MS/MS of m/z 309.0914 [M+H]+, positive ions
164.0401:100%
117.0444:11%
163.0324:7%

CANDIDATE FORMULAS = C11H17FN2O5S (-0.3 ppm), C15H12N6S (-0.9 ppm), C16H18Cl2N2 (-1.9 ppm); 31 CHNOPSFCl formulas within 5 ppm
FORMULA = C15H12N6S
FRAGMENTS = 164.0401 C8H8N2S+, 163.0324 C8H7N2S+, 117.0444 C7H5N2+
GROUPS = benzene ring; imidazole
SMILES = Cn1c(Sc2nnnn2-c2ccccc2)nc2ccccc21
INSTRUMENT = Orbitrap ID-X
COLLISION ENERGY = NCE 20%
